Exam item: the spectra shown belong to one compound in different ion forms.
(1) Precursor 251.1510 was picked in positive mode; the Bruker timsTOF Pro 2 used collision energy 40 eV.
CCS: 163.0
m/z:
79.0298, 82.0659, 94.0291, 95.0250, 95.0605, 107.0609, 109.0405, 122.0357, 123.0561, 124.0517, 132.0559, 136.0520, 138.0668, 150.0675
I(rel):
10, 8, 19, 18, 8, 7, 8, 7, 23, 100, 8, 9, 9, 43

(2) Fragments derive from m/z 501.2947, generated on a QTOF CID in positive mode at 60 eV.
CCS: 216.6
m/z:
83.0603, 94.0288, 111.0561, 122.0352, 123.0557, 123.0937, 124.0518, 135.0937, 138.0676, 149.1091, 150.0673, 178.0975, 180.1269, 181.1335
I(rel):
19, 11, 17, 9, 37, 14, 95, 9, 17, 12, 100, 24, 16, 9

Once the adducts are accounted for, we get 250.1437 from 251.1510 as [M+H]+; 250.1437 from 501.2947 as [2M+H]+.
1. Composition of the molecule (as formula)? C12H18N4O2
2. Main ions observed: from the [2M+H]+ precursor, 150.0673 C7H8N3O+, 138.0676 C6H8N3O+, 124.0518 C5H6N3O+, 123.0557 C6H7N2O+, 83.0603 C4H7N2+
3. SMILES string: CCOc1cc(N2CC(NC3COC3)C2)ncn1
